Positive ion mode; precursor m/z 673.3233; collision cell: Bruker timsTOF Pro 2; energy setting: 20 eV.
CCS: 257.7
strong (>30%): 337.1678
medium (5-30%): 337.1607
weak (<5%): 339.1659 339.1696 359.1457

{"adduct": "[2M+H]+", "neutral_mass": "336.1586", "formula": "C19H20N4O2", "fragments": "337.1678 C19H21N4O2+"}
